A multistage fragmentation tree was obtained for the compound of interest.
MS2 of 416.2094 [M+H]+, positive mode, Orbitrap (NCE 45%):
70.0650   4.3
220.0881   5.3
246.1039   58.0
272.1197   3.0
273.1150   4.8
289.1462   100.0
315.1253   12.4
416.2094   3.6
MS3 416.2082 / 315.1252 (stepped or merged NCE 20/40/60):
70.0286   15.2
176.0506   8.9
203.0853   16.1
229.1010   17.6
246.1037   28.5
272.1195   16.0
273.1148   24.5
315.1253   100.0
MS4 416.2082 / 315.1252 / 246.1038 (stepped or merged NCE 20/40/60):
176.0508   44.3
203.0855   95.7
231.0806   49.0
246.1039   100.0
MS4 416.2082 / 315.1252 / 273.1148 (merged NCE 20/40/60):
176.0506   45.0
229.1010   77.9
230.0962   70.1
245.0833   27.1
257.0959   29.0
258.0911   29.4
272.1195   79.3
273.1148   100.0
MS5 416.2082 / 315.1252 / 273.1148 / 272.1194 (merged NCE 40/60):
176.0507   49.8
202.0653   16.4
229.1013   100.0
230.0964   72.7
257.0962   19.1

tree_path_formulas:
C21H27FN5O3+, minus C5H11NO gives C16H16FN4O2+, minus C3H3NO gives C13H13FN3O+
C21H27FN5O3+, minus C5H11NO gives C16H16FN4O2+, minus C2H2O gives C14H14FN4O+
{"formula": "C21H26FN5O3", "smiles": "COc1ccc(-c2ncnc(N3CCN(C(=O)NC4CCOCC4)CC3)c2F)cc1"}
